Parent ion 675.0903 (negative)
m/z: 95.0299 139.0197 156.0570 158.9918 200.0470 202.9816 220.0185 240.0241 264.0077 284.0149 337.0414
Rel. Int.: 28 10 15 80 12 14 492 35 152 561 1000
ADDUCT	[2M-H]-
FORMULA	C13H11FN4O4S
FRAGMENTS	337.0414 C13H10FN4O4S-; 284.0149 C10H7FN3O4S-; 220.0185 C9H6N3O2S-; 158.9918 C6H4FO2S-
SMILES	N#CCCn1ccc(NS(=O)(=O)c2ccc(C(=O)O)cc2F)n1
NAME	4-{[1-(2-cyanoethyl)-1H-pyrazol-3-yl]sulfamoyl}-3-fluorobenzoic acid
INSTRUMENT	Bruker timsTOF Pro 2
COLLISION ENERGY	20/40/60 eV combined
CCS	232.2
